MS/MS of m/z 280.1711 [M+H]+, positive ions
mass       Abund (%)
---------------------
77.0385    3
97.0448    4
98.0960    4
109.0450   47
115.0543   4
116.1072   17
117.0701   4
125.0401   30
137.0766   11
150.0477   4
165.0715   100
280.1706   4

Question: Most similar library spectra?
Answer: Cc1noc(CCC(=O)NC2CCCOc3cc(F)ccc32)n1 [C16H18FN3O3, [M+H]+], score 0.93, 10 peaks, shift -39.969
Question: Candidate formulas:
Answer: C16H22FNO2 (+1.3 ppm), C13H23F2NO3 (-2.8 ppm), C19H21NO (+5.4 ppm), C8H21N7O4 (-6.0 ppm); 9 CHNOPSFCl formulas within 10 ppm
Question: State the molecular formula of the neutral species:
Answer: C16H22FNO2
Question: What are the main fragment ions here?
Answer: 165.0715 C10H10FO+; 150.0477 C9H7FO+; 137.0766 C9H10F+; 125.0401 C7H6FO+; 116.1072 C6H14NO+; 109.0450 C7H6F+; 98.0960 C6H12N+; 97.0448 C6H6F+
Question: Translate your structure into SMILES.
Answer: OC1CCCC1CNC1CCCOc2cc(F)ccc21
Question: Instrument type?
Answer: Bruker timsTOF Pro 2
Question: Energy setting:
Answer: stepped 20/40/60 eV
Question: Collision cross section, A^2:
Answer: 164.3
